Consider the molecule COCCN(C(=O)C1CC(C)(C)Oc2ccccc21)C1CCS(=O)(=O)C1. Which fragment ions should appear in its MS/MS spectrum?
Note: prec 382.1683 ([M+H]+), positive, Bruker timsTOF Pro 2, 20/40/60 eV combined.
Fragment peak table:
big peaks (30-100%): 161.097 | mid-size peaks (5-30%): 91.055, 107.050, 119.050, 133.066, 146.074, 162.059, 194.086, 350.143, 382.169 | small peaks (0-5%): 105.071, 132.058, 133.029, 133.102, 190.054
CCS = 188.5
